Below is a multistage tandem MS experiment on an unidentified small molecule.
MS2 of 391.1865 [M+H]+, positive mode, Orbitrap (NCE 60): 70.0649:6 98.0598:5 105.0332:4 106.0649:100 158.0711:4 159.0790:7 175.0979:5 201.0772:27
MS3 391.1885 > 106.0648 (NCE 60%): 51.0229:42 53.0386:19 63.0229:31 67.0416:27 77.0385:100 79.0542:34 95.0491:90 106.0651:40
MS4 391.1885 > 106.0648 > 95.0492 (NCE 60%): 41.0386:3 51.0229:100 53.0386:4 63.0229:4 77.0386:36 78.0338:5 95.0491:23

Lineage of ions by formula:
C21H23N6O2+ -(C14H15N5O2)-> C7H8N+
From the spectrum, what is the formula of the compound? C21H22N6O2
Write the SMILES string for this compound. O=C(NCc1ccc(-n2ccnc2)nc1)Nc1ccc(CN2CCCC2=O)cc1
